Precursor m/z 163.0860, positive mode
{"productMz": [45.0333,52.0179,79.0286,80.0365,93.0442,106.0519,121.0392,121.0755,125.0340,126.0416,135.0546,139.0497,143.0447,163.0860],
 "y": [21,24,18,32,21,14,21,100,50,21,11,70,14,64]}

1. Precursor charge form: [M+H-H2O]+
2. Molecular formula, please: C9H12N2O2
3. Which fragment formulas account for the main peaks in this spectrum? 121.0755 C7H9N2+, 121.0392 C6H5N2O+, 93.0442 C5H5N2+, 80.0365 C4H4N2+, 79.0286 C4H3N2+
4. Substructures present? carboxylic acid; imidazole
5. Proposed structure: CC1CCCc2nc(C(=O)O)cn21
6. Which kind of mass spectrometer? Orbitrap ID-X
7. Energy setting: NCE 45
